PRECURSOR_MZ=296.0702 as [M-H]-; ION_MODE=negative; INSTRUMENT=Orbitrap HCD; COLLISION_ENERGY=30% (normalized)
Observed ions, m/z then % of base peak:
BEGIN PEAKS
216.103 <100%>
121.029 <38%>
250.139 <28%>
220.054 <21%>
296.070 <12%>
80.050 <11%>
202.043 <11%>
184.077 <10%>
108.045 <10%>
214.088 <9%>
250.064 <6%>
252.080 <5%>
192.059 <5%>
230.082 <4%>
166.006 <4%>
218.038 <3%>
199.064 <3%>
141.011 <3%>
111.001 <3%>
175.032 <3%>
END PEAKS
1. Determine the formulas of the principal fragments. 220.054 C12H11ClNO-, 216.103 C13H14NO2-, 121.029 C7H5O2-
2. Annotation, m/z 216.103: C13H14NO2-
3. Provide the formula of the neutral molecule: C14H16ClNO4
4. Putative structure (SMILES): COC1CCN(C(=O)c2ccc(C(=O)O)cc2Cl)CC1
